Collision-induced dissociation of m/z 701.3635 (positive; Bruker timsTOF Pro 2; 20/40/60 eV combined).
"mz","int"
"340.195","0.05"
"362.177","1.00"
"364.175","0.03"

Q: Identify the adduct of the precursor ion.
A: [2M+Na]+
Q: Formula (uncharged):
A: C18H29NO3S
Q: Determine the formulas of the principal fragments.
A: 362.177 C18H29NNaO3S+
